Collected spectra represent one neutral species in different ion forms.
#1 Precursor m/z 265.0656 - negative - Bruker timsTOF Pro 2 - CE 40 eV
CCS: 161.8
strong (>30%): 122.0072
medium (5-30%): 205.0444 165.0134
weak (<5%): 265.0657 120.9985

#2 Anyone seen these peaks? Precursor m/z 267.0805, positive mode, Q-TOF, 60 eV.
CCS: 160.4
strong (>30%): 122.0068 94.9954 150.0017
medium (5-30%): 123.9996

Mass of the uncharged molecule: 266.0729 from 265.0656 as [M-H]-; 266.0732 from 267.0805 as [M+H]+.
Give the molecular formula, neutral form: C12H14N2O3S
Peak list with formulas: from the [M-H]- precursor, 205.0444 C10H9N2OS-, 165.0134 C7H5N2OS-, 122.0072 C6H4NS-
SMILES: C(NC(=O)c1cc2sccc2[nH]1)C1COCC1O
